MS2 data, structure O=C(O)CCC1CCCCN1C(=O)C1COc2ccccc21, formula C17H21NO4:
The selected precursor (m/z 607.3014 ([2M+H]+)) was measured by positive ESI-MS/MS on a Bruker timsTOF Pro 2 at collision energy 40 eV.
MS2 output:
idx  m/z  I  label
1  119.0495  2  C8H7O+
2  140.1080  46  C8H14NO+
3  158.1190  3  C8H16NO2+
4  286.1439  5  C17H20NO3+
5  304.1552  100  C17H22NO4+
